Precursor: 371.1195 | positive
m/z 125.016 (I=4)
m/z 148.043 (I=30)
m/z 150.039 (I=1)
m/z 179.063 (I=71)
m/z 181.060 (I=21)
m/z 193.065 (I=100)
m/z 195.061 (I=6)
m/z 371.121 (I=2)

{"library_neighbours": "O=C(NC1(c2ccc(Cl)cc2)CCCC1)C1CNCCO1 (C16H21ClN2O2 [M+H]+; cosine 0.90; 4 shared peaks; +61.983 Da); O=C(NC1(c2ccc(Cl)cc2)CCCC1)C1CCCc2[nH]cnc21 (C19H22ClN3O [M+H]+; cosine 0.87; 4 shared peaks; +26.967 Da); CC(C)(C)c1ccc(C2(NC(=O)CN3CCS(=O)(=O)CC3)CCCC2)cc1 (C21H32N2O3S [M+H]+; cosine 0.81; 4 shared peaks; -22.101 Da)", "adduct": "[M+H]+", "candidate_formulas": "C17H23ClN2O3S (+1.2 ppm), C13H21F2N2O6P (+4.6 ppm), C12H23ClF4N2O2S (+4.7 ppm), C18H18N4O3S (+6.1 ppm), C14H24Cl2F4O2 (+8.8 ppm); 128 CHNOPSFCl formulas within 10 ppm", "formula": "C17H23ClN2O3S", "diagnostic_ions": "125.016 = chlorobenzyl", "smiles": "O=C(CN1CCS(=O)(=O)CC1)NC1(c2cccc(Cl)c2)CCCC1", "instrument": "Bruker timsTOF Pro 2", "collision_energy": "20 eV", "ccs": "189.6"}
